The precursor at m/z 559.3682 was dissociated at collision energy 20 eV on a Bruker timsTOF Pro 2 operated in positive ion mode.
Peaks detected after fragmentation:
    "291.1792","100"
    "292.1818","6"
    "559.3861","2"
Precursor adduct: [2M+Na]+. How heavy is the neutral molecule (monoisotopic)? 268.1899. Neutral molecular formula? C13H24N4O2.
